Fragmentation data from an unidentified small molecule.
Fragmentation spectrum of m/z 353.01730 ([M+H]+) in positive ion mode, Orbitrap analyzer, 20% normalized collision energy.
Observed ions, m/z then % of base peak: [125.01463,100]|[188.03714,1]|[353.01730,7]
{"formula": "C15H13ClN2O2S2", "smiles": "Cc1ccc2c(c1)NC(SCc1ccccc1Cl)=NS2(=O)=O"}
